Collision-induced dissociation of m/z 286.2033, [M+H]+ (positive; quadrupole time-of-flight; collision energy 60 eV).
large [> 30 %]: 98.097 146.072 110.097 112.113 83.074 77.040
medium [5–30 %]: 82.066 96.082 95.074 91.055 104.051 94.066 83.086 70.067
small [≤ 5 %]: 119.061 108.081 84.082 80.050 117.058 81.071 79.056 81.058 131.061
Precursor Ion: C16H24N5+
Fragments: 146.072 C8H8N3+, 110.097 C7H12N+, 98.097 C6H12N+
Diagnostic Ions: 77.040 = phenyl
Formula: C16H23N5
Rdbe: 8
Name: 5-methyl-N-[(4-phenyl-4H-1,2,4-triazol-3-yl)methyl]azepan-4-amine
Smiles: CC1CCNCCC1NCc1nncn1-c1ccccc1
